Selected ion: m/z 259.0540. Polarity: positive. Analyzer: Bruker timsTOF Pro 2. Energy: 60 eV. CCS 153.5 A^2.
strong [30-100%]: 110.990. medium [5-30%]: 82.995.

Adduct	[M+H]+
Neutral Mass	258.0463
Candidate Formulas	C13H10N2O2S (+1.6 ppm), C8H13F3N2S2 (-1.9 ppm), C7H12F2N2O4S (-7.2 ppm), C5H6F4N6O2 (-8.2 ppm), C9H16ClFO3S (-9.9 ppm); 34 CHNOPSFCl formulas within 10 ppm
Formula	C13H10N2O2S
Fragments	110.990 C5H3OS+; 82.995 C4H3S+
Groups	amide; lactam; benzene ring; thiophene
Smiles	O=C1CN(C(=O)c2cccs2)c2ccccc2N1
